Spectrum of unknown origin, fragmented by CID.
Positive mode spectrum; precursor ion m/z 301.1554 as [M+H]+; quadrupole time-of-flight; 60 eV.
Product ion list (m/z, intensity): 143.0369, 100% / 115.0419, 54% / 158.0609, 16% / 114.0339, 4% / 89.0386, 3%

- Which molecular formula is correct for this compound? C17H20N2O3
- What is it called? N-[(3-hydroxycyclobutyl)methyl]-1-methoxy-N-methylisoquinoline-3-carboxamide
- What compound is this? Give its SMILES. COc1nc(C(=O)N(C)CC2CC(O)C2)cc2ccccc12
